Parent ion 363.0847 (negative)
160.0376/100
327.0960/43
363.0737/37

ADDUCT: [M+Cl]-
FORMULA: C14H15F3N4O2
PRECURSOR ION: C14H15ClF3N4O2-
SMILES: Cn1c(C(F)(F)F)nn(CC(=O)NCCc2ccccc2)c1=O
INSTRUMENT: Orbitrap ID-X
COLLISION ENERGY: NCE 15/20/60 merged
